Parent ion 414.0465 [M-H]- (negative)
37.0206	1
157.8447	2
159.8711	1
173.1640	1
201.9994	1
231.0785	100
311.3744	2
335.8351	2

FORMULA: C19H18BrN3O3
FRAGMENTS: 231.0785 C12H11N2O3-
SMILES: O=C(Nc1cnc2c(c1)COCC2)C1CC(=O)N(c2ccccc2Br)C1
INSTRUMENT: Bruker timsTOF Pro 2
COLLISION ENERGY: 20 eV
CCS: 205.9
